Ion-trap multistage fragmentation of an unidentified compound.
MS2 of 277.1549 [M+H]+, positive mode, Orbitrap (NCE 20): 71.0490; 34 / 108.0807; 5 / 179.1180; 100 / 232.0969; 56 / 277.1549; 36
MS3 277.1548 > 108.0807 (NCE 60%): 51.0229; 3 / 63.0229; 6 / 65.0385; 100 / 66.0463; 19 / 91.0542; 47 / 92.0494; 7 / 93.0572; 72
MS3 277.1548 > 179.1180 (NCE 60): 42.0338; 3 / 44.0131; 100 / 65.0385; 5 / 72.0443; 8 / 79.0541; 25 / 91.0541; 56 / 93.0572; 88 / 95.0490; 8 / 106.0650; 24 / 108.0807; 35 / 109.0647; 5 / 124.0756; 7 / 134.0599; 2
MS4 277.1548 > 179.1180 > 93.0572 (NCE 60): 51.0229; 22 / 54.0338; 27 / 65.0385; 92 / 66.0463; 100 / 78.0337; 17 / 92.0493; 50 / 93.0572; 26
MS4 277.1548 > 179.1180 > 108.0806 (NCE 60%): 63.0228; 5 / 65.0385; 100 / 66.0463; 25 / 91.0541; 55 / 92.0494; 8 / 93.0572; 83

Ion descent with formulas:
C15H21N2O3+ -(C8H11NO3)-> C7H10N+
C15H21N2O3+ -(C5H6O2)-> C10H15N2O+ -(C3H5NO)-> C7H10N+
{"formula": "C15H20N2O3", "smiles": "CCNC(=O)c1ccc(C)c(NC(=O)C2CCCO2)c1"}
